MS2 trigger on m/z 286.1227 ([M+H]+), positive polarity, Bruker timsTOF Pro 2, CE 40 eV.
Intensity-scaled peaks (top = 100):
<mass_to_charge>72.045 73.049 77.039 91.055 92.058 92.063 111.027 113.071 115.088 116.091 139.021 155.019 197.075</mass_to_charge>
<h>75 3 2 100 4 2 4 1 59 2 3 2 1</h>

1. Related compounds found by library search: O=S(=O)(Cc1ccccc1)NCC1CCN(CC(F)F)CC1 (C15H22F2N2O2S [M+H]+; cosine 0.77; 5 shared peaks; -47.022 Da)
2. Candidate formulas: C12H19N3O3S (+2.5 ppm), C10H21F2N3S2 (+3.3 ppm), C10H21FNO5P (+4.5 ppm), C13H20NO4P (+8.5 ppm); 28 CHNOPSFCl formulas within 10 ppm
3. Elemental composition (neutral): C12H19N3O3S
4. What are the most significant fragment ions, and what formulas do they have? 139.021 C7H7OS+; 115.088 C5H11N2O+; 111.027 C6H7S+; 91.055 C7H7+; 72.045 C3H6NO+
5. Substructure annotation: sulfonamide; urea; benzene ring
6. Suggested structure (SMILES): Cc1ccccc1S(=O)(=O)NCCNC(=O)N(C)C
7. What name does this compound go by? 3,3-dimethyl-1-[2-(2-methylbenzenesulfonamido)ethyl]urea
